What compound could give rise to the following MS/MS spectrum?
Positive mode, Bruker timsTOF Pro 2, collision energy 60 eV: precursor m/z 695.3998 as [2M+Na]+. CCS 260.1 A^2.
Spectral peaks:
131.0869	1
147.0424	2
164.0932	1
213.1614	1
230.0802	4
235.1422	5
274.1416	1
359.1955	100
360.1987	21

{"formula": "C18H28N2O4", "smiles": "CCC1(C)CN(C(=O)NCC(C)Oc2ccc(OC)cc2)CCO1", "name": "2-ethyl-N-[2-(4-methoxyphenoxy)propyl]-2-methylmorpholine-4-carboxamide"}
